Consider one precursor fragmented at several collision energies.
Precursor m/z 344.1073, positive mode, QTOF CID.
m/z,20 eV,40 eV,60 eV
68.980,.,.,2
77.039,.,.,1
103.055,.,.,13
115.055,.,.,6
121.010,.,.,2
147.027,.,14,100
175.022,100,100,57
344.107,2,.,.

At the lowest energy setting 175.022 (C10H7OS+) is the base peak; at the highest, 147.027 (C9H7S+) is.
By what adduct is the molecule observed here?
[M+H]+
MS2 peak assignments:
175.022 C10H7OS+, 147.027 C9H7S+
Which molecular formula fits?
C17H17N3O3S
Write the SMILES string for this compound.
Cc1noc(C2CC(O)CN2C(=O)c2sc3ccccc3c2C)n1
